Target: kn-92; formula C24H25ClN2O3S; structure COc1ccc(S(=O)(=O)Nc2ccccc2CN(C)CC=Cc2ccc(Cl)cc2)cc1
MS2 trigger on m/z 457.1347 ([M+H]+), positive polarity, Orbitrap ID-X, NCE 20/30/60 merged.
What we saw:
115.054 25
116.062 33
133.064 3
143.060 2
151.031 100
180.081 10
181.089 3
212.107 12
457.135 5
